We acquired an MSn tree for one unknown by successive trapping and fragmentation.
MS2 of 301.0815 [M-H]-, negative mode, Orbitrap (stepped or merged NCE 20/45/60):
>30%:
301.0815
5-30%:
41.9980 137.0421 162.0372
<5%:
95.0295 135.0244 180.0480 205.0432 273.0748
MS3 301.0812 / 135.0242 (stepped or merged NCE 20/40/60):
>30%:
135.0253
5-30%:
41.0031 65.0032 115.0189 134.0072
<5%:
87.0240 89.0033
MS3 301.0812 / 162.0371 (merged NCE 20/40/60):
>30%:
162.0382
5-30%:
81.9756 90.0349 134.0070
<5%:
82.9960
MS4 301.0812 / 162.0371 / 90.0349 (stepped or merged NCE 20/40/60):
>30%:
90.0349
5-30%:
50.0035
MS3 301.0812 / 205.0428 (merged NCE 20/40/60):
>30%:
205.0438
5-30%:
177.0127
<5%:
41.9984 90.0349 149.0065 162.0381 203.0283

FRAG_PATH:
C16H14FN2OS-, minus C6H5F gives C10H9N2OS-
{"formula": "C16H15FN2OS", "smiles": "O=C(NN=Cc1cccc(F)c1)c1csc2c1CCCC2"}
